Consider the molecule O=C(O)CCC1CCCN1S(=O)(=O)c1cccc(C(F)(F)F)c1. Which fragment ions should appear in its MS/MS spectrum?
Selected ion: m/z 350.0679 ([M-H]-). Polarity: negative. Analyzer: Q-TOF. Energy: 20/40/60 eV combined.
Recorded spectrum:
m/z (Th)      intensity [%] Annotation
63.9634       2             O2S-
64.9708       2             HO2S-
145.0275      34            C7H4F3-
160.0385      27
161.0223      5
189.9899      2
190.9977      2
208.9899      25            C7H4F3O2S-
224.0003      27            C7H5F3NO2S-
306.0793      90            C13H15F3NO2S-
350.0685      100           C14H15F3NO4S-
Ion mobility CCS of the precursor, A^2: 173.5
